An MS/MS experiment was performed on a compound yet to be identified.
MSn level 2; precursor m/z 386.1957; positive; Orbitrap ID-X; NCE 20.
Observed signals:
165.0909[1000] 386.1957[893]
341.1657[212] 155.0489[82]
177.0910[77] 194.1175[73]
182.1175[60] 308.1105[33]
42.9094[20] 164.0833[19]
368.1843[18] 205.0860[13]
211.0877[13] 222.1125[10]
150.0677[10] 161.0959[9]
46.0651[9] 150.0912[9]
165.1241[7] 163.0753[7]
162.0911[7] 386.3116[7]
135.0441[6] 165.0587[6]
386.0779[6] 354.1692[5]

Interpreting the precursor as [M+H]+ gives M = 386.1957 - 1.0073, i.e. 385.1884 Da.
Mass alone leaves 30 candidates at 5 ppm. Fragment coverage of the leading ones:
C17H28ClN5O3 +0.9 ppm, 78%
C22H27NO5 -1.3 ppm, 82%
C16H28N5O4P +1.4 ppm, 79%
C15H24FN7O4 +2.7 ppm, 79%
Tied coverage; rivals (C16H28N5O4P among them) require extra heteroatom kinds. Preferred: C22H27NO5, -1.3 ppm, RDBE 10.
Interpreting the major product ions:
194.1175 C11H16NO2+, loss of C11H12O3
182.1175 C10H16NO2+, loss of C12H12O3
177.0910 C11H13O2+, loss of C11H15NO3
165.0909 C10H13O2+, loss of C12H15NO3
155.0489 C11H7O+, loss of C11H21NO4
Observed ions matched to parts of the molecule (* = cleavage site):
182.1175 *NCCc1ccc(OC)c(OC)c1
177.0910 *COc1cccc2c1OC(C)(C)C2
165.0909 *CCc1ccc(OC)c(OC)c1
Verdict: CC1(C)Cc2cccc(OCC(=O)NCCc3ccc(OC)c(OC)c3)c2O1 (formula C22H27NO5).
